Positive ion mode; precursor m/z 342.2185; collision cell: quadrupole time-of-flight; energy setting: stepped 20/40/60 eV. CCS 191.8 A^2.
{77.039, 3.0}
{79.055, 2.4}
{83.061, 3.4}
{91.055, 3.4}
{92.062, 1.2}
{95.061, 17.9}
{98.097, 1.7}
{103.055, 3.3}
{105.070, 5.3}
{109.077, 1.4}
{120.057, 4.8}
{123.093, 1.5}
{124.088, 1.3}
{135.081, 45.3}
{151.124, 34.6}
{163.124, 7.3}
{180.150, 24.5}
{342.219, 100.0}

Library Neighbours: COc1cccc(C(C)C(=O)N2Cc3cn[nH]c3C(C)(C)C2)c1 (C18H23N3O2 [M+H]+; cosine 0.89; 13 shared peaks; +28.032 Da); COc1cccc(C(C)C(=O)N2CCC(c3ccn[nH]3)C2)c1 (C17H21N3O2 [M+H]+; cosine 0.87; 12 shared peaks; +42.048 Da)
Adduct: [M+H]+
Neutral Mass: 341.2103
Formula: C20H27N3O2
Fragments: 180.150 C10H18N3+; 151.124 C9H15N2+; 135.081 C9H11O+
Smiles: COc1cc(CC(=O)N2CC(c3cnn(C)c3)C(C)(C)C2)ccc1C
